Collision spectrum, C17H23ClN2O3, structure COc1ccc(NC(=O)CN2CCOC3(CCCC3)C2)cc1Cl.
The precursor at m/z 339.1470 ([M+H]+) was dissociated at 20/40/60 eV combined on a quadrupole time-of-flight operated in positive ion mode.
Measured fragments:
large: 339.148 [C17H24ClN2O3+], 154.123 [C9H16NO+]
medium: 241.075 [C11H14ClN2O2+], 170.037 [C8H9ClNO+], 259.085 [C11H16ClN2O3+], 74.061 [C3H8NO+], 81.071 [C6H9+], 72.045 [C3H6NO+], 79.055 [C6H7+], 110.097 [C7H12N+]
small: 155.015
